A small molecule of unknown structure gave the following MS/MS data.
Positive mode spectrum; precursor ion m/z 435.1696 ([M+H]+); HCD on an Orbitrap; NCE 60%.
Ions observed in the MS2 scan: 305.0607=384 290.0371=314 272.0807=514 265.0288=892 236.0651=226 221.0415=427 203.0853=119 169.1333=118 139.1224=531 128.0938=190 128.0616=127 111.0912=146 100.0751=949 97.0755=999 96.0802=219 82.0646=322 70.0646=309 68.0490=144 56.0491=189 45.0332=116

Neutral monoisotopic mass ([M+H]+): 435.1696 - 1.0073 = 434.1623 Da
Q: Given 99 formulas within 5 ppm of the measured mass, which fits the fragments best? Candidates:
C23H23ClN6O +0.3 ppm, 86%
C11H28FN8O5PS -0.4 ppm, 83%
C23H25F3N2OS -3.8 ppm, 100%
In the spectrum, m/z 221.0415 is attributed to C15H9S+ from C23H25F3N2OS, which C23H23ClN6O cannot reproduce.
C23H25F3N2OS was retained as the molecular formula: -3.8 ppm, RDBE 11, best fragment agreement.
The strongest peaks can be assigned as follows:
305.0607 C17H12F3S+, loss of C6H14N2O
290.0371 C16H9F3S+, loss of C7H17N2O
272.0807 C17H11F3+, loss of C6H15N2OS
265.0288 C14H8F3S+, loss of C9H18N2O
221.0415 C15H9S+, loss of C8H17F3N2O
139.1224 C8H15N2+, loss of C15H11F3OS
100.0751 C5H10NO+, loss of C18H16F3NS
97.0755 C5H9N2+, loss of C18H17F3OS
82.0646 C5H8N+, loss of C18H18F3NOS
Rough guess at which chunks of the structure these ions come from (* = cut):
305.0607 *CCC=C1c2ccccc2Sc2ccc(C(F)(F)F)cc21
290.0371 *CC=C1c2ccccc2Sc2ccc(C(F)(F)F)cc21
221.0415 *CC=C1c2ccccc2Sc2ccc(*)cc21
139.1224 *CCN1CCN(CC*)CC1
The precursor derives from Flupenthixol (C23H25F3N2OS), SMILES OCCN1CCN(CCC=C2c3ccccc3Sc3ccc(C(F)(F)F)cc32)CC1.
